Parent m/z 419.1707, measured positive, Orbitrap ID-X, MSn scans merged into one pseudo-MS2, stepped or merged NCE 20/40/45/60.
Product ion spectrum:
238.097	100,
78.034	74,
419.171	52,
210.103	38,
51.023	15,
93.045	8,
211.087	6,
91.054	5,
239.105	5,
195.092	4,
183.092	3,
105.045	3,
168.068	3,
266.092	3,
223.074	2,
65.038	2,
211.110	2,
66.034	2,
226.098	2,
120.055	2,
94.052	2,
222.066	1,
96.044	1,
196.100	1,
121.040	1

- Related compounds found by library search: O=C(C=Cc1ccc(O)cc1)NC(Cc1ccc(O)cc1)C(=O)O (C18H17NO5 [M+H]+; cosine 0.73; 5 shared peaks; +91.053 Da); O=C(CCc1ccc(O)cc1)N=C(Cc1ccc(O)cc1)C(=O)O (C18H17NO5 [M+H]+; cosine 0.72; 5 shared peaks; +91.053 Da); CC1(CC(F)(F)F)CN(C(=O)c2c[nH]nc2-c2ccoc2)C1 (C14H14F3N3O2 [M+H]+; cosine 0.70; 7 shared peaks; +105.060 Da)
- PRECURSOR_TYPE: [M+H]+
- Give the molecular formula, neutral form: C23H22N4O4
- Give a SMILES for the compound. COc1ccc(OC)c(NC(=O)Cn2c(=O)n(-c3ccc(C)cc3)c3ncccc32)c1
- Any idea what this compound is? N-(2,5-DIMETHOXYPHENYL)-2-[3-(4-METHYLPHENYL)-2-OXO-1H,2H,3H-IMIDAZO[4,5-B]PYRIDIN-1-YL]ACETAMIDE
